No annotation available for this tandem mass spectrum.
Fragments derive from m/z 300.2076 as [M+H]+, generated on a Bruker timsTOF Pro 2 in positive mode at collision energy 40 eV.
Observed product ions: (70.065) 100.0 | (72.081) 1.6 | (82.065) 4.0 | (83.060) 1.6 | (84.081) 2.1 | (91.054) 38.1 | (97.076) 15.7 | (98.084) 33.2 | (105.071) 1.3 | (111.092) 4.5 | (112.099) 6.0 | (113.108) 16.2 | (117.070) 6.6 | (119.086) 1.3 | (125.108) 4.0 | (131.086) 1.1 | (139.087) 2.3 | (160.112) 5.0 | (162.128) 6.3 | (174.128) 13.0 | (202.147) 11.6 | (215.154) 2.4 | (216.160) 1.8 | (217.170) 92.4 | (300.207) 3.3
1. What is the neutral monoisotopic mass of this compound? 299.1998
2. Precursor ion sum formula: C18H26N3O+
3. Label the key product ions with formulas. 217.170 C14H21N2+, 202.147 C13H18N2+, 174.128 C12H16N+, 113.108 C6H13N2+, 98.084 C5H10N2+, 97.076 C5H9N2+, 91.054 C7H7+, 70.065 C4H8N+
4. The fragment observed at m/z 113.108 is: C6H13N2+
5. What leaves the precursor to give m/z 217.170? C4H5NO
6. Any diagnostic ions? 91.054 = benzyl/tropylium
7. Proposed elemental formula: C18H25N3O
8. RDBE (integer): 8
9. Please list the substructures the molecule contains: tertiary amine; benzene ring; piperazine
10. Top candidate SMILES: Cc1cc(CN2CCN(CCCc3ccccc3)CC2)no1
